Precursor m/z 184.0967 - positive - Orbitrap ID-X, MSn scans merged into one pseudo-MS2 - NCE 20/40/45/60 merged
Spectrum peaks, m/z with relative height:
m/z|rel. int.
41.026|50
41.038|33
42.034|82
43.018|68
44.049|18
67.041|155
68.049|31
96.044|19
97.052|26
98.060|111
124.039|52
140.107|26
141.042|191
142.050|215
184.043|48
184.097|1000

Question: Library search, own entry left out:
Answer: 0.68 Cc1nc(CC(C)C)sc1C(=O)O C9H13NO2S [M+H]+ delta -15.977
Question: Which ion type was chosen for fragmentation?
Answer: [M+H]+
Question: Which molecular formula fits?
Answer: C9H13NO3
Question: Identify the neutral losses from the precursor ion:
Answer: C3H6 (propene) to 142.050
Question: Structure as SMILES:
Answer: Cc1nc(CC(C)C)oc1C(=O)O
